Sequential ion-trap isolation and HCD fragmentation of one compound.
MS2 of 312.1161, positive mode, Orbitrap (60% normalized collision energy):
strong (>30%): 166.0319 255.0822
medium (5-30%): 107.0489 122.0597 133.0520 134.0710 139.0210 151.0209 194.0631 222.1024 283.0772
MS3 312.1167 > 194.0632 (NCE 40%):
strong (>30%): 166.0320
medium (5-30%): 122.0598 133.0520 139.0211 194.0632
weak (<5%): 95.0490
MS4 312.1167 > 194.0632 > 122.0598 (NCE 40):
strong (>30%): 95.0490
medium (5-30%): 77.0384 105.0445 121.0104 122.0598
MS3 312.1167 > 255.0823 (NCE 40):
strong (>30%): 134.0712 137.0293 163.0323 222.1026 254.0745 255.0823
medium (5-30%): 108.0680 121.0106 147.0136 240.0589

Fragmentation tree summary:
C17H18N3OS+ -(C3H5O)-> C14H13N3S+
Question: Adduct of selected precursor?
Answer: [M+H]+
Question: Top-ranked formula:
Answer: C17H17N3OS
Question: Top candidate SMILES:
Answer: CCOc1ccc(-c2csc(Nc3cc(C)ccn3)n2)cc1
